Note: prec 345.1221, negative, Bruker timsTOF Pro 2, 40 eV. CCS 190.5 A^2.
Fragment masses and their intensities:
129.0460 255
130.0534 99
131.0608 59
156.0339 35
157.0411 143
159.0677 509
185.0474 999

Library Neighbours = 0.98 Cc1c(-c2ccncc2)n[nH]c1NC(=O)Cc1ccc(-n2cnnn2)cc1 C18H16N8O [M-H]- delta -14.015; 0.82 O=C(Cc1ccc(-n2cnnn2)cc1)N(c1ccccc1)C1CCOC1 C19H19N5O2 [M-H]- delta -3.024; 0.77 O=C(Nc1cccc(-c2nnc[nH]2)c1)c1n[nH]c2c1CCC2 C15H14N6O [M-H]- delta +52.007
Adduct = [M-H]-
Neutral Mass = 346.1291
Formula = C17H14N8O
Fragments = 185.0474 C9H5N4O-, 159.0677 C8H7N4-, 129.0460 C8H5N2-
Groups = amide, benzene ring, pyridine, pyrazole
Smiles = O=C(Cc1ccc(-n2cnnn2)cc1)Nc1cc(-c2ccncc2)n[nH]1
